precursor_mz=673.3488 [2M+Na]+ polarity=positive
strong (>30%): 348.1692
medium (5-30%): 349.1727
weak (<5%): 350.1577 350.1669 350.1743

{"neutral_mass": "325.1790", "formula": "C19H23N3O2", "precursor_ion": "C38H46N6NaO4+", "fragments": "348.1692 C19H23N3NaO2+", "instrument": "Bruker timsTOF Pro 2", "collision_energy": "60 eV", "ccs": "254.3"}
